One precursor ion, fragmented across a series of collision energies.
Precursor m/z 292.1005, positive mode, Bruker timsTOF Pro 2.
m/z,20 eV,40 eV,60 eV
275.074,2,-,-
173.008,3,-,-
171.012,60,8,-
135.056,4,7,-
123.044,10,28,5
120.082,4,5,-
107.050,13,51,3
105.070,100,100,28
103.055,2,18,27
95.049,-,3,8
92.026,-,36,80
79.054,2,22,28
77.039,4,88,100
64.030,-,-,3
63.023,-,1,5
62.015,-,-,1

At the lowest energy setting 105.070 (C8H9+) is the base peak; at the highest, 77.039 (C6H5+) is.
What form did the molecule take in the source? [M+H]+. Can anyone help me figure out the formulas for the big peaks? 171.012 C7H7O3S+, 107.050 C7H7O+, 105.070 C8H9+, 103.055 C8H7+, 92.026 C6H4O+, 79.054 C6H7+, 77.039 C6H5+. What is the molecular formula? C15H17NO3S. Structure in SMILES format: COc1ccc(S(=O)(=O)NCCc2ccccc2)cc1.
